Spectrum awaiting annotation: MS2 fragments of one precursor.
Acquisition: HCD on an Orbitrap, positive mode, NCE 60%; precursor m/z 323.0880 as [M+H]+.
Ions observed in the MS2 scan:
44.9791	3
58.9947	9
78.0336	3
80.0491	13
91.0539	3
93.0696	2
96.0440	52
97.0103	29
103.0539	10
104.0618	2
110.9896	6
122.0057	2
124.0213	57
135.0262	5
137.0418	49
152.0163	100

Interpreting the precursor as [M+H]+ gives M = 323.0880 - 1.0073, i.e. 322.0807 Da.
Of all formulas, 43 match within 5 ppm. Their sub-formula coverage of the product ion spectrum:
C15H18N2O2S2 -0.8 ppm, 100%
C12H16F2N2O4S +2.6 ppm, 100%
C8H15FN8OS2 +4.0 ppm, 100%
Candidate C15H18N2O2S2 preferred (-0.8 ppm, RDBE 8); candidates such as C12H16F2N2O4S achieve the same coverage only with more heteroatom kinds.
Identify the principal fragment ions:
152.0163 C7H6NOS+, loss of C8H13NOS
137.0418 C8H9S+, loss of C7H10N2O2S
135.0262 C8H7S+, loss of C7H12N2O2S
124.0213 C6H6NS+, loss of C9H13NO2S
97.0103 C5H5S+, loss of C10H14N2O2S
96.0440 C5H6NO+, loss of C10H13NOS2
80.0491 C5H6N+, loss of C10H13NO2S2
44.9791 CHS+, loss of C14H18N2O2S
Cleaved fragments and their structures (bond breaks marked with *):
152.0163 *C(=O)c1cccnc1SC
137.0418 *CC(*)(C)Cc1ccsc1
135.0262 *CC(*)(C)Cc1ccsc1
124.0213 *c1cccnc1SC
ID: CSc1ncccc1C(=O)NCC(C)(O)Cc1ccsc1  FORMULA: C15H18N2O2S2
